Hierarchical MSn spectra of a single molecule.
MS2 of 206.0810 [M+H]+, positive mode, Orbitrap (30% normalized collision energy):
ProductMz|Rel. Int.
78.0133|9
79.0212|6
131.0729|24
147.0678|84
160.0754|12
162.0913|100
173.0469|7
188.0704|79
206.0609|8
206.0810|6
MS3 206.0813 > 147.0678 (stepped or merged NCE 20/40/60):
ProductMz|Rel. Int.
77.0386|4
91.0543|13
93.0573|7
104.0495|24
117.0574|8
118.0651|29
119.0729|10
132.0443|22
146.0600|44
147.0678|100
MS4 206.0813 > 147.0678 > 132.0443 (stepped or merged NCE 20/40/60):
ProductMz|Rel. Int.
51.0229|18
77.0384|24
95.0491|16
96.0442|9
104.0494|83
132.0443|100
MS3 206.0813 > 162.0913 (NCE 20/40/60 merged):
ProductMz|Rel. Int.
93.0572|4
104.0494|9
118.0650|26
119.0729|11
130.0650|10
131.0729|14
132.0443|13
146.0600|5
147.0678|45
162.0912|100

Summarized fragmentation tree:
C11H12NO3+ -(C2H3O2)-> C9H9NO+ -(CH3)-> C8H6NO+
C11H12NO3+ -(CO2)-> C10H12NO+
{"formula": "C11H11NO3", "smiles": "c1(C(=O)O)c(C)[nH]c2ccc(OC)cc12"}
